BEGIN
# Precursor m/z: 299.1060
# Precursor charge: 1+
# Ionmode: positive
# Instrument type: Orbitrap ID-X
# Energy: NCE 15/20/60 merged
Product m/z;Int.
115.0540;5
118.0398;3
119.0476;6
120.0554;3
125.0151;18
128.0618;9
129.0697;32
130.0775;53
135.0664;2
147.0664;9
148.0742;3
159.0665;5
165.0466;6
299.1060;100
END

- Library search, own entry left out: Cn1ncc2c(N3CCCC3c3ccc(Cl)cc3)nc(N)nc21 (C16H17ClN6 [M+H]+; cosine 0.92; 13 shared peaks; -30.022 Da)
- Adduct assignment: [M+H]+
- Possible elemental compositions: C16H15ClN4 (+0.7 ppm), C13H15F5O2 (-1.7 ppm), C8H13F3N6O3 (-4.7 ppm); 19 CHNOPSFCl formulas within 5 ppm
- Neutral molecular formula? C16H15ClN4
- What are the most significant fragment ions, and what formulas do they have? 165.0466 C10H10Cl+; 147.0664 C7H7N4+; 130.0775 C10H10+; 129.0697 C10H9+; 128.0618 C10H8+; 125.0151 C7H6Cl+; 119.0476 C6H5N3+; 115.0540 C9H7+
- Substructure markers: 125.0151 = chlorobenzyl
- Putative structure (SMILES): Clc1ccc(C2CCCN2c2ncnc3[nH]ccc23)cc1
